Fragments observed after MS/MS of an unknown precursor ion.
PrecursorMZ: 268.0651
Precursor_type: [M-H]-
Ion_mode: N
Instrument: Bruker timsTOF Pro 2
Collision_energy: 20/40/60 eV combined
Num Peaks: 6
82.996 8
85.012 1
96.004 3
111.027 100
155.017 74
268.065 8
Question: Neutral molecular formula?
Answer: C12H15NO4S
Question: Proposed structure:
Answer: CCc1ccsc1C(=O)N1CCOCC1C(=O)O
Question: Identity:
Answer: 4-(3-ethylthiophene-2-carbonyl)morpholine-3-carboxylic acid
